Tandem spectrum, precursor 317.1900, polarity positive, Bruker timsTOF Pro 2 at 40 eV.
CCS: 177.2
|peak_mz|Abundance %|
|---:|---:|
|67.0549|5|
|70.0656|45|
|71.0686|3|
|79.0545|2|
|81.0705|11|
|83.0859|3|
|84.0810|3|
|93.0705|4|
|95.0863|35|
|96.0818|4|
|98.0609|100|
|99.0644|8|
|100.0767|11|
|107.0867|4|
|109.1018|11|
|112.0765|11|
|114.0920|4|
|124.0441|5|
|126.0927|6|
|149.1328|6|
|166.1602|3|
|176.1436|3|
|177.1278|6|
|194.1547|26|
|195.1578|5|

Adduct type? [M+H]+
Exact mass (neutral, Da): 316.1821
Which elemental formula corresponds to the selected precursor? C15H29N2O3S+
What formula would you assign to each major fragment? 194.1547 C12H20NO+, 100.0767 C5H10NO+, 98.0609 C5H8NO+, 95.0863 C7H11+, 70.0656 C4H8N+
m/z 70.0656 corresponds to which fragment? C4H8N+
m/z 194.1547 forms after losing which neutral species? C3H9NO2S
Peaks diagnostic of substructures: 70.0656 = pyrrolinium (proline/pyrrolidine immonium)
Molecular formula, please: C15H28N2O3S
Hydrogen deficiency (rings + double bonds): 3
Which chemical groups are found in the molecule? sulfone, urea, pyrrolidine
SMILES: CS(=O)(=O)CCNC(=O)N1CCCC1CC1CCCCC1
